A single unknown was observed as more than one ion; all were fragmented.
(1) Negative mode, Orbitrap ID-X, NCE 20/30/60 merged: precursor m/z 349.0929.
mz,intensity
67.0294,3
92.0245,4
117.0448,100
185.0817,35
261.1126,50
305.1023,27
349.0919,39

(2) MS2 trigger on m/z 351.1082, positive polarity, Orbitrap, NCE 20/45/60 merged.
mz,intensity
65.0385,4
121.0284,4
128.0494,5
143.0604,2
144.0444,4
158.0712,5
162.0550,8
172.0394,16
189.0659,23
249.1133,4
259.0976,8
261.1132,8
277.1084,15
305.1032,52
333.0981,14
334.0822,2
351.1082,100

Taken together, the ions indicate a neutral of 350.1002 from 349.0929 as [M-H]-, 350.1009 from 351.1082 as [M+H]+.
- Proposed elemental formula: C18H14N4O4
- For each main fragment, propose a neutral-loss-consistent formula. from the [M-H]- precursor, 305.1023 C17H13N4O2-; 261.1126 C16H13N4-; 92.0245 C4H2N3-
- Top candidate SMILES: O=C(O)c1cccc(Nc2ccnc(Nc3cccc(C(=O)O)c3)n2)c1
